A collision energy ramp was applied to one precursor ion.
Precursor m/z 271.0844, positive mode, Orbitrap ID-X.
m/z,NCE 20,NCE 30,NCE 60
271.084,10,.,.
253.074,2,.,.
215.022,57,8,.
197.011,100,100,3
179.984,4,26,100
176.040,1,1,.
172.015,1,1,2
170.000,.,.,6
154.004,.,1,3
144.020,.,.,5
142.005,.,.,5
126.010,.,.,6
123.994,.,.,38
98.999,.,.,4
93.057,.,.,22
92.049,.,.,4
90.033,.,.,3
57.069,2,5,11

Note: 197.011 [C8H6ClN2O2+] is the top peak at low CE, replaced by 179.984 [C8H3ClNO2+] once the energy is high.
- Adduct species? [M+H]+
- Determine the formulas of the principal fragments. 215.022 C8H8ClN2O3+, 197.011 C8H6ClN2O2+, 179.984 C8H3ClNO2+, 93.057 C6H7N+, 57.069 C4H9+
- Formula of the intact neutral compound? C12H15ClN2O3
- Candidate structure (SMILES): CC(C)(C)NC(=O)Nc1ccc(Cl)c(C(=O)O)c1
